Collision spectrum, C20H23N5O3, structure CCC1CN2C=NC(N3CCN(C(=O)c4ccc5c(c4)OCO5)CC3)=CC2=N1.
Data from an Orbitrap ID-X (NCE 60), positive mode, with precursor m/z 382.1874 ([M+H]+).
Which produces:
strong (>30%): 149.0231 218.0813
medium (5-30%): 70.0648 81.0695 191.1290 382.1879
weak (<5%): 121.0284 166.0972 177.1137 217.0980
